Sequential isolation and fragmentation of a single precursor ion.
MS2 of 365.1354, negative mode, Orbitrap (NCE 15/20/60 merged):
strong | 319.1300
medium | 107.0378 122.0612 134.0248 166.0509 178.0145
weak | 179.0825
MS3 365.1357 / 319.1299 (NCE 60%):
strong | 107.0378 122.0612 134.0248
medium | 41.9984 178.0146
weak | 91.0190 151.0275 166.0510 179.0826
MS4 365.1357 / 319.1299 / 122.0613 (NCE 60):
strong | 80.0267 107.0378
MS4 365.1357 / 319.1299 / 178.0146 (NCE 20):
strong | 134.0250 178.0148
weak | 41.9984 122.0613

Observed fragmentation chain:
C17H21N2O7-, minus CH2O2 gives C16H19N2O5-, minus C9H11NO4 gives C7H8NO-
C17H21N2O7-, minus CH2O2 gives C16H19N2O5-, minus C8H15NO gives C8H4NO4-
Anyone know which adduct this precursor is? [M+HCOO]-
MolecularFormula: C16H20N2O5
Deduced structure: COc1cc(NC(=O)CN2CCCCCC2=O)ccc1C(=O)O
